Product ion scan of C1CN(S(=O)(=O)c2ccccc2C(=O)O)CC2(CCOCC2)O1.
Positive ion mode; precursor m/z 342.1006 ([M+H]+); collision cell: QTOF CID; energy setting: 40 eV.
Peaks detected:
strong (>30%): 121.0290 126.0917 184.9907 210.0224
medium (5-30%): 82.0655 93.0344 97.0655 121.0654 146.0608 156.1023 157.1102 168.9957
